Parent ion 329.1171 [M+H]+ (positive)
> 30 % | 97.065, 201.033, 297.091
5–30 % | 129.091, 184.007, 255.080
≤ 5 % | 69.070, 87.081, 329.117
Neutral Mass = 328.1093
Candidate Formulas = C14H20N2O5S (+1.6 ppm), C12H17ClF4N4 (+6.2 ppm), C14H23ClF2O2S (+7.0 ppm), C16H18F2O5 (-7.3 ppm), C12H14F6N4 (-7.4 ppm); 67 CHNOPSFCl formulas within 10 ppm
Formula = C14H20N2O5S
Fragments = 297.091 C13H17N2O4S+, 255.080 C11H15N2O3S+, 201.033 C7H9N2O3S+, 184.007 C7H6NO3S+, 129.091 C7H13O2+, 97.065 C6H9O+, 87.081 C5H11O+
Rdbe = 6
Name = methyl 3-methyl-3-[(4-sulfamoylphenyl)formamido]pentanoate
Smiles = CCC(C)(CC(=O)OC)NC(=O)c1ccc(S(N)(=O)=O)cc1
Instrument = Bruker timsTOF Pro 2
Collision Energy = 20 eV
Ccs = 179.8
